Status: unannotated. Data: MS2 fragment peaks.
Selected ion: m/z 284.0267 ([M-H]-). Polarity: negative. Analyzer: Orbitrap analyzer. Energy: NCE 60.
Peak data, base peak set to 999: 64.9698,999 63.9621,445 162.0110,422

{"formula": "C11H12ClN3O2S", "smiles": "NCCNS(=O)(=O)c1ccc(Cl)c2ccncc12"}
